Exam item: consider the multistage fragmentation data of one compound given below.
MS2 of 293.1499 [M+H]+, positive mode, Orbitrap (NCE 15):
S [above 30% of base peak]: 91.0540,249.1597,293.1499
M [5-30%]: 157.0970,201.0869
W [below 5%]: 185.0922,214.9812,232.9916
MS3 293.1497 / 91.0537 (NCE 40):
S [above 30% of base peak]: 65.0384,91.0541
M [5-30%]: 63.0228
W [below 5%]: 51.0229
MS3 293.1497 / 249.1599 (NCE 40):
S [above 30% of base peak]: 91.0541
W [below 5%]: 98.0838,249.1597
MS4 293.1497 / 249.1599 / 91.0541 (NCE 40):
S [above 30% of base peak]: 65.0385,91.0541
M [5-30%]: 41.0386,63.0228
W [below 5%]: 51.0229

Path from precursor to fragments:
C15H21N2O4+, minus C8H14N2O4 gives C7H7+
C15H21N2O4+, minus CO2 gives C14H21N2O2+, minus C7H14N2O2 gives C7H7+
Q: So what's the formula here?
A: C15H20N2O4
Q: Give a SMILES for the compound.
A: O=C(O)CN1CCCN(C(=O)OCc2ccccc2)CC1
